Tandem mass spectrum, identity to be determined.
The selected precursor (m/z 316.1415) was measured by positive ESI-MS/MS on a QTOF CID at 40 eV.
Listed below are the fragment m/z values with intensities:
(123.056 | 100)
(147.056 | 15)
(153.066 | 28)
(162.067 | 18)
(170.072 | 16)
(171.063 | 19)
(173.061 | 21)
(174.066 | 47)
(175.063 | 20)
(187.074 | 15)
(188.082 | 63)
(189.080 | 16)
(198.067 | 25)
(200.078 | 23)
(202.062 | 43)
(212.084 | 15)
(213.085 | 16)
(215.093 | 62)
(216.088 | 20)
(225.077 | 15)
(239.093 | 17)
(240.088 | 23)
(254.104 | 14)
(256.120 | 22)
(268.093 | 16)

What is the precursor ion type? [M+H]+. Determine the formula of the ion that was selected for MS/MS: C15H18N5O3+. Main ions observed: 268.093 C14H12N4O2+, 256.120 C13H14N5O+, 240.088 C12H10N5O+, 216.088 C10H10N5O+, 174.066 C9H8N3O+, 162.067 C8H8N3O+, 153.066 C7H9N2O2+, 123.056 C6H7N2O+. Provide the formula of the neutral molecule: C15H17N5O3. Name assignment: N-[3-(furan-2-yl)-1-methyl-1H-pyrazol-4-yl]-3-(methoxymethyl)-1-methyl-1H-pyrazole-4-carboxamide. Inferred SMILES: COCc1nn(C)cc1C(=O)Nc1cn(C)nc1-c1ccco1.
